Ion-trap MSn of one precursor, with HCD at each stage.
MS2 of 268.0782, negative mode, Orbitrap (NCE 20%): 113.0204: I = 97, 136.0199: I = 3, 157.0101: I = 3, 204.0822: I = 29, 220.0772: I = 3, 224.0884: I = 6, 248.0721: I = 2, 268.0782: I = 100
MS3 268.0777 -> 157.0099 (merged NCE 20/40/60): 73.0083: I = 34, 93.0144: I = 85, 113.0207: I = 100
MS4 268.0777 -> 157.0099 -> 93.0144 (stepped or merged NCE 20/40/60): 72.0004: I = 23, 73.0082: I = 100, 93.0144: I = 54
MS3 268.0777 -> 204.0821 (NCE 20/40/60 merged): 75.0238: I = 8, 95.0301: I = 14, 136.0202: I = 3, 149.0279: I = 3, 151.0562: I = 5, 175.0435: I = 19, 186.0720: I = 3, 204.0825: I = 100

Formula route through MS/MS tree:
C13H12F2NO3- -(CHFO2)-> C12H11FNO-
{"adduct": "[M-H]-", "formula": "C13H13F2NO3", "smiles": "O=C(NC1(C(=O)O)CCCC1)c1cc(F)ccc1F"}
